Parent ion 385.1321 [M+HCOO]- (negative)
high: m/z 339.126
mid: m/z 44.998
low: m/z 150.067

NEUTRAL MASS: 340.1336
CANDIDATE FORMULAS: C11H17FN10S (-1.0 ppm), C18H17FN4O2 (+1.0 ppm), C13H20F4N4S (-1.7 ppm), C15H21ClF4N2 (+2.8 ppm), C7H20ClF3N8O2 (-3.2 ppm); 29 CHNOPSFCl formulas within 5 ppm
FORMULA: C18H17FN4O2
FRAGMENTS: 339.126 C18H16FN4O2-
GROUPS: amide; benzene ring; pyrazole; aryl fluoride
SMILES: O=C(NCCc1coc(-c2ccc(F)cc2)n1)c1n[nH]c2c1CCC2
INSTRUMENT: Orbitrap ID-X
COLLISION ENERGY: NCE 15
